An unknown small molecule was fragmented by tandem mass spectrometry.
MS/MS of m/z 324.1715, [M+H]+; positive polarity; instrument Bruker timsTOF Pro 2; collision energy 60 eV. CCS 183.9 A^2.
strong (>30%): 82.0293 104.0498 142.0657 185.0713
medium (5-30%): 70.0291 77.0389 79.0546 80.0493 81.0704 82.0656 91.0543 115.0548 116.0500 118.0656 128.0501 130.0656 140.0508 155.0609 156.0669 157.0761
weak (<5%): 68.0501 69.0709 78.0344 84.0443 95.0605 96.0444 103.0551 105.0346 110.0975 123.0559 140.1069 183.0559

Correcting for [M+H]+, the parent compound comes out at 324.1715 - 1.0073 = 323.1642 Da.
Even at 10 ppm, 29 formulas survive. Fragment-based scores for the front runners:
C16H22FN3O3 -0.9 ppm, 88%
C19H21N3O2 +2.6 ppm, 99%
C12H18FN9O +7.4 ppm, 98%
Rather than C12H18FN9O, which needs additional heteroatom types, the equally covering C19H21N3O2 is selected (+2.6 ppm, RDBE 11).
My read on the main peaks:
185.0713 C11H9N2O+, loss of C8H13NO
118.0656 C8H8N+, loss of C11H14N2O2
104.0498 C7H6N+, loss of C12H16N2O2
82.0293 C4H4NO+, loss of C15H18N2O
81.0704 C6H9+, loss of C13H13N3O2
79.0546 C6H7+, loss of C13H15N3O2
77.0389 C6H5+, loss of C13H17N3O2; phenyl
Parts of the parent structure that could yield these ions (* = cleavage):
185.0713 *C(=O)c1cnc(-c2ccccc2)nc1
81.0704 *CC1(*)CCCC1
79.0546 *c1ccccc1
77.0389 *c1ccccc1
Annotation: O=C(c1cnc(-c2ccccc2)nc1)N1CCOC2(CCCC2)C1, C19H21N3O2
